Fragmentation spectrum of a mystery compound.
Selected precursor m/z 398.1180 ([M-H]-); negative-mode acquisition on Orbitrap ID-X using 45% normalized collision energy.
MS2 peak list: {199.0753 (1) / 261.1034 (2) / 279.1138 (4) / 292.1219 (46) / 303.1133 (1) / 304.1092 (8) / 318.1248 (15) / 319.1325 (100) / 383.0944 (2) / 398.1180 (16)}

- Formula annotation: C20H21N3O4S
- Write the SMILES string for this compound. COc1cc(C)c(S(=O)(=O)Nc2cccc(-c3ccc(=O)n(C)n3)c2)cc1C
